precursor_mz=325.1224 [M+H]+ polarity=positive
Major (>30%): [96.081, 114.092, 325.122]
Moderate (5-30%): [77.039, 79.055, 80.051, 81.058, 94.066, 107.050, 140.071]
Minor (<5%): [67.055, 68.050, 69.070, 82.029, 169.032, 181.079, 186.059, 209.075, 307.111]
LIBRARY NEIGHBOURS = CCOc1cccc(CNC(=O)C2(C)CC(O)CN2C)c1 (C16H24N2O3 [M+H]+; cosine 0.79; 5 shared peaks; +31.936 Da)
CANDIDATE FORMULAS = C10H15F3N6O3 (-2.0 ppm), C15H20N2O4S (+2.3 ppm), C21H15F3 (+7.8 ppm); 60 CHNOPSFCl formulas within 10 ppm
FORMULA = C15H20N2O4S
FRAGMENTS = 140.071 C7H10NO2+, 114.092 C6H12NO+, 107.050 C7H7O+, 96.081 C6H10N+, 81.058 C5H7N+, 80.051 C5H6N+, 79.055 C6H7+, 77.039 C6H5+
RDBE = 7
GROUPS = sulfone, urea, benzene ring, morpholine
SMILES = CS(=O)(=O)c1ccc(CNC(=O)N2CC3CCC(C2)O3)cc1
INSTRUMENT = Bruker timsTOF Pro 2
COLLISION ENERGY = 20/40/60 eV combined
CCS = 182.4
